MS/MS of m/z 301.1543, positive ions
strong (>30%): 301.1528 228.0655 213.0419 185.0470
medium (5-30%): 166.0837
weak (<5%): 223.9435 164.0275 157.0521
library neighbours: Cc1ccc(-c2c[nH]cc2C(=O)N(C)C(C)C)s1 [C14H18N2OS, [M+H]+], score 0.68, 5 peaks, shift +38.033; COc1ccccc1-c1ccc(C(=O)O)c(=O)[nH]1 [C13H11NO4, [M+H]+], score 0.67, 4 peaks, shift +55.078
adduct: [M+H]+
formula: C17H20N2O3
smiles: CCN(CC)C(=O)c1cccnc1Oc1ccccc1OC
instrument: Orbitrap ID-X
collision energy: NCE 20/30/60 merged
